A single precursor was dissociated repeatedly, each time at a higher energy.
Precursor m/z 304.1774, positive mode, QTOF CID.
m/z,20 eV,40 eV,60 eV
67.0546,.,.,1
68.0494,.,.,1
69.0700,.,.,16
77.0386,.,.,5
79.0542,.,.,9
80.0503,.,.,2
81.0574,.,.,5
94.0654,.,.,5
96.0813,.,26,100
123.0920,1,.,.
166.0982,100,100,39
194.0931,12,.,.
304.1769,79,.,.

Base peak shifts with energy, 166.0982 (C8H12N3O+) first, then 96.0813 (C6H10N+) at the top of the ramp.
- What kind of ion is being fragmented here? [M+H]+
- Top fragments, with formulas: 194.0931 C9H12N3O2+; 166.0982 C8H12N3O+; 96.0813 C6H10N+; 69.0700 C5H9+
- So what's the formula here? C15H21N5O2
- Propose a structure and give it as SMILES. N#CCCN(C(=O)Cn1nc2n(c1=O)CCCCC2)C1CC1
